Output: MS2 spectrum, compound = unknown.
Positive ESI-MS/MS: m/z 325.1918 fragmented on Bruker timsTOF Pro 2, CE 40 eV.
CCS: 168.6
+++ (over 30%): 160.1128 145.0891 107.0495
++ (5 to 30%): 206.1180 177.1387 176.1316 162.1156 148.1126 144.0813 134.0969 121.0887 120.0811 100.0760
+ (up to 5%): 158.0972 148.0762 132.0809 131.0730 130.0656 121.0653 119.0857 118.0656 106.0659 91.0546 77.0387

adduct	[M+H]+
fragments	160.1128 C11H14N+; 145.0891 C10H11N+; 134.0969 C9H12N+; 107.0495 C7H7O+; 100.0760 C5H10NO+
formula	C20H24N2O2
groups	amide, phenol, aniline nitrogen, benzene ring
smiles	CC1CN(C)c2ccccc2CN1C(=O)CCc1ccc(O)cc1
